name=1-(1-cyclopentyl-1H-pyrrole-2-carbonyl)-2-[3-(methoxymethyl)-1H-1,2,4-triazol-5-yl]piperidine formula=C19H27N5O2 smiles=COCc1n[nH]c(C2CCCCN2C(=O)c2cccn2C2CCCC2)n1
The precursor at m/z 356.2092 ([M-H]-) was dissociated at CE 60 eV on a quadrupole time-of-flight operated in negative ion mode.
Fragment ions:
ABUNDANT, > 30 %: 92.050 [C6H6N-], 109.040 [C5H5N2O-], 132.057 [C7H6N3-], 146.072 [C8H8N3-], 151.075, 178.099 [C9H12N3O-], 195.125 [C9H15N4O-]
LESS ABUNDANT, 5–30 %: 66.034 [C4H4N-], 91.029 [C5H3N2-], 94.040 [C4H4N3-], 95.048, 118.065 [C8H8N-], 125.058, 134.097 [C9H12N-], 147.080 [C10H11O-], 148.086, 162.067 [C8H8N3O-], 164.083 [C8H10N3O-], 165.115 [C8H13N4-], 221.104 [C10H13N4O2-]
Ion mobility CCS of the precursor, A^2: 186.1
